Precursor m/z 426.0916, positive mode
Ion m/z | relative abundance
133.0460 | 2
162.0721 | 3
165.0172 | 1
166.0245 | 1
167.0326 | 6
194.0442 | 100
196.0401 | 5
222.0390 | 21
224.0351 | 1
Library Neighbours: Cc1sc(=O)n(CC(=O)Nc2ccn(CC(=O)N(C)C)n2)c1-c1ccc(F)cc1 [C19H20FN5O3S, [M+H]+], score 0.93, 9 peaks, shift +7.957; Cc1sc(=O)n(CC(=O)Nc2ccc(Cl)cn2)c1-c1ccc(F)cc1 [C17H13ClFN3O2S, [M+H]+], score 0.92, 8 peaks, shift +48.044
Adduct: [M+H]+
Formula: C21H16FN3O4S
Smiles: c1(-c2c(C)sc(=O)n2CC(=O)Nc2ccc3c(c2)C(=O)N(C)C3=O)ccc(F)cc1
Instrument: Bruker timsTOF Pro 2
Collision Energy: 40 eV
Ccs: 187.6
